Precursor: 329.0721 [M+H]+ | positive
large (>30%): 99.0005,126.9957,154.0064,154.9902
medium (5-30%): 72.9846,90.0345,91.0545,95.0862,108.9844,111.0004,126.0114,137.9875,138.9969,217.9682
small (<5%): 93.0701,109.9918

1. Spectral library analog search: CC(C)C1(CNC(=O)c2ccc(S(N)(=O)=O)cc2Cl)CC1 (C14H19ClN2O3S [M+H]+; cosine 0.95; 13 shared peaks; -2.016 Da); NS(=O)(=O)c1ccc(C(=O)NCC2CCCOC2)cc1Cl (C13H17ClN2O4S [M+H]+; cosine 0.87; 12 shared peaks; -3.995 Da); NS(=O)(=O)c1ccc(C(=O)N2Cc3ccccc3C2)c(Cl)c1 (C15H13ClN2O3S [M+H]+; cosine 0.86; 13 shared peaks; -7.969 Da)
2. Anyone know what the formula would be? C14H17ClN2O3S
3. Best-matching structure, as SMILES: N1(C(=O)c2ccc(S(N)(=O)=O)cc2Cl)CC2CCCCC21
4. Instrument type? Bruker timsTOF Pro 2
5. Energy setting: 60 eV
6. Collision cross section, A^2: 175.6
